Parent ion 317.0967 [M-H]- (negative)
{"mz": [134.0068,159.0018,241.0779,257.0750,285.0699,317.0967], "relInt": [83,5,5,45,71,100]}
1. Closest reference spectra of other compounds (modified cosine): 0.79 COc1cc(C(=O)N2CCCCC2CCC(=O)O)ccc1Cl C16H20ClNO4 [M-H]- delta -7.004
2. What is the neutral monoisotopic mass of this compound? 318.1038
3. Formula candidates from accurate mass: C16H18N2O3S (+0.5 ppm), C10H19N6O2PS (+3.8 ppm), C9H15FN8O2S (+5.4 ppm), C16H15FN2O4 (+7.5 ppm); 64 CHNOPSFCl formulas within 10 ppm
4. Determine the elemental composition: C16H18N2O3S
5. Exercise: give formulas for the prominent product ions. 285.0699 C15H13N2O2S-, 257.0750 C14H13N2OS-, 134.0068 C7H4NS-
6. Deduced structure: COC(=O)C1(NC(=O)c2ccc3ncsc3c2)CCCCC1
7. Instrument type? Bruker timsTOF Pro 2
8. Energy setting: 20/40/60 eV combined
9. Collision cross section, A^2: 177.2
